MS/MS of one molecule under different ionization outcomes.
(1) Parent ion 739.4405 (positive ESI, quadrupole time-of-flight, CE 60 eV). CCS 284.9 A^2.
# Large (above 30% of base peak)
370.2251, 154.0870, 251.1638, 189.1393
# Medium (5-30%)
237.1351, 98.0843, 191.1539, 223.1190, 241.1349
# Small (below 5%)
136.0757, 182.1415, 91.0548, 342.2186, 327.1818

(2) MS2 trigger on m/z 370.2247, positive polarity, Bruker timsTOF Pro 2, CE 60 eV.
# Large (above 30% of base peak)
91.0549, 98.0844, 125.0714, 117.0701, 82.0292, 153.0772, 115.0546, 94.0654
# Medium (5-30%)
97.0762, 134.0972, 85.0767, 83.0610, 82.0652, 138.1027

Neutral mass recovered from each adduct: 369.2166 from 739.4405 as [2M+H]+; 369.2174 from 370.2247 as [M+H]+.
Formula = C20H27N5O2
Fragments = from the [M+H]+ precursor, 125.0714 C6H9N2O+, 117.0701 C9H9+, 98.0844 C5H10N2+, 91.0549 C7H7+, 82.0292 C4H4NO+
Smiles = C1COCCC1n1cc(C(=O)N2CCN(C)C(Cc3ccccc3)C2)nn1
